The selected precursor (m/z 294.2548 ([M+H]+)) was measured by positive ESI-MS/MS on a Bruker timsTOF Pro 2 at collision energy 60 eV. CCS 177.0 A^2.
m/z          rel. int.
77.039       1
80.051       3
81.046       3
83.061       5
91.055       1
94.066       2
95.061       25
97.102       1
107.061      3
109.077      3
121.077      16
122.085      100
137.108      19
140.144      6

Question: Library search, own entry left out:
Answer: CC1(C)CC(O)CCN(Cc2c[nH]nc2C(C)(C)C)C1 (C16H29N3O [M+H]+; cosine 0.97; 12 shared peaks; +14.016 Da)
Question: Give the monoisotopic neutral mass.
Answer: 293.2467
Question: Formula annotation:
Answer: C17H31N3O
Question: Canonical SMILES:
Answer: CC(C)(C)c1n[nH]cc1CN1CCC(C(C)(C)C)C(O)C1
Question: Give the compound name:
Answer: 4-tert-butyl-1-[(3-tert-butyl-1H-pyrazol-4-yl)methyl]piperidin-3-ol
